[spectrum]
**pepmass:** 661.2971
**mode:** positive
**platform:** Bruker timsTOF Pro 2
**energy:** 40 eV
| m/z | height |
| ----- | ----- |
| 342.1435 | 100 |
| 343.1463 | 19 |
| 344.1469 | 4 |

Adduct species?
[2M+Na]+
Which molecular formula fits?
C16H21N3O4
Top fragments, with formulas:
342.1435 C16H21N3NaO4+
Equivalents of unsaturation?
8
